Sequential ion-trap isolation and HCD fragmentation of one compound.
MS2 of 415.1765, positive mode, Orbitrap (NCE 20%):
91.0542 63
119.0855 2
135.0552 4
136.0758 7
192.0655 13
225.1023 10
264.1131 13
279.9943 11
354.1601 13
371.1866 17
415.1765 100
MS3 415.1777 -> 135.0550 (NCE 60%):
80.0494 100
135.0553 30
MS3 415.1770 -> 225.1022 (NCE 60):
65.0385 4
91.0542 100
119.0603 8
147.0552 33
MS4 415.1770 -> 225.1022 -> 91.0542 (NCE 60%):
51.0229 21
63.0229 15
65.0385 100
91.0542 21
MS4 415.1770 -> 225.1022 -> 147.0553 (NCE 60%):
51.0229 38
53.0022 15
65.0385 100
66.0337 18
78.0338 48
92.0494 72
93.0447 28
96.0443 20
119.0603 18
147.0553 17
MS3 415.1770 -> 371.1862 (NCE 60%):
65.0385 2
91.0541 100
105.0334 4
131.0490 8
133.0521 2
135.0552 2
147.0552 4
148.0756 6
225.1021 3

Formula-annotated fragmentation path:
C24H23N4O3+ -(CO2)-> C23H23N4O+
{"adduct": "[M+H]+", "formula": "C24H22N4O3", "smiles": "CC(NC(=O)OCc1ccccc1)c1ccc(C(=O)Nc2ccnc3[nH]ccc23)cc1"}
